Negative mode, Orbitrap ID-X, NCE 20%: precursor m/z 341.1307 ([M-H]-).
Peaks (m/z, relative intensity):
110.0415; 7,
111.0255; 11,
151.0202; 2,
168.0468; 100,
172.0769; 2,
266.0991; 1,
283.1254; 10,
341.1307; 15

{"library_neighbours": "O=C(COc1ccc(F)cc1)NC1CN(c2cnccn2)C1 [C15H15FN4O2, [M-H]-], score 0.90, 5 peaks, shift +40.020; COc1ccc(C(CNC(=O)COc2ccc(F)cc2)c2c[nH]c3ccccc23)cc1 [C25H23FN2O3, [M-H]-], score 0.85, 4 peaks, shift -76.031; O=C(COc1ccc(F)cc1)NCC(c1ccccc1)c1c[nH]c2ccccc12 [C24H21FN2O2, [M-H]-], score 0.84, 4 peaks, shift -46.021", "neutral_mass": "342.1380", "formula": "C19H19FN2O3", "precursor_ion": "C19H18FN2O3-", "fragments": "283.1254 C17H16FN2O-, 168.0468 C8H7FNO2-, 111.0255 C6H4FO-", "smiles": "O=C(COc1ccc(F)cc1)NC1CCC(=O)NC1c1ccccc1", "name": "rac-2-(4-fluorophenoxy)-N-[(2R,3S)-6-oxo-2-phenylpiperidin-3-yl]acetamide"}
